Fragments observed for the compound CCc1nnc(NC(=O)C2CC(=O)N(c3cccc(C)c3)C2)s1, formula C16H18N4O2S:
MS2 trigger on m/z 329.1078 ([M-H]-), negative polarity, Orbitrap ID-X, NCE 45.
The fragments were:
[57.975, 11]
[96.009, 9] (C4H2NO2-)
[123.020, 28] (C5H3N2O2-)
[128.028, 11] (C4H6N3S-)
[138.031, 6]
[188.071, 18] (C11H10NO2-)
[210.034, 23] (C8H8N3O2S-)
[242.094, 100]
